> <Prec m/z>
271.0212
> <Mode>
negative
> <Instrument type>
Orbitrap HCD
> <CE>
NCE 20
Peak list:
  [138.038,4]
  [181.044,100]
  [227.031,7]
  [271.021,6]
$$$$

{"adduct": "[M-H]-", "neutral_mass": "272.0289", "candidate_formulas": "C10H12N2O3S2 (-1.7 ppm), C7H10F2N2O5S (+2.3 ppm), C9H12Cl2F2N2O (-3.7 ppm); 26 CHNOPSFCl formulas within 5 ppm", "formula": "C10H12N2O3S2", "fragments": "227.031 C9H11N2OS2-; 181.044 C8H9N2OS-", "smiles": "Cc1nc(C(=O)NC2(C(=O)O)CCSC2)cs1"}
